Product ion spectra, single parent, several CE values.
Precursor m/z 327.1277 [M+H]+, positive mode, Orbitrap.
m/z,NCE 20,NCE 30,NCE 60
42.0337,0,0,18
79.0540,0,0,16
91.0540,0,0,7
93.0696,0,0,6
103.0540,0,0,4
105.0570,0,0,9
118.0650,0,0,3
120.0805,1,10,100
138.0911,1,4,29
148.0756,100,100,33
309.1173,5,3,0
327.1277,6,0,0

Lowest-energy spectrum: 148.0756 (C9H10NO+) on top. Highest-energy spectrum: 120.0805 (C8H10N+) on top.
{"formula": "C17H18N4OS", "name": "3-(DIMETHYLAMINO)-N-[2-METHYL-5-(1H-PYRAZOL-5-YL)THIOPHEN-3-YL]BENZAMIDE", "smiles": "Cc1sc(-c2ccn[nH]2)cc1NC(=O)c1cccc(N(C)C)c1"}
